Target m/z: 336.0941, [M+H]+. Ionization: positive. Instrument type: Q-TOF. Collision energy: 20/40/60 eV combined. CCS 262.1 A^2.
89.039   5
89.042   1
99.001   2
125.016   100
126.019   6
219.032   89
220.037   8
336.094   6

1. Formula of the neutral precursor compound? C16H18ClN3OS
2. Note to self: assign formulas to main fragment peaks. 219.032 C11H8ClN2O+; 125.016 C7H6Cl+; 89.039 C7H5+
3. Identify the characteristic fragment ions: 125.016 = chlorobenzyl
4. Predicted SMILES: O=C(NC1CCSCC1)c1cnn(Cc2ccccc2Cl)c1
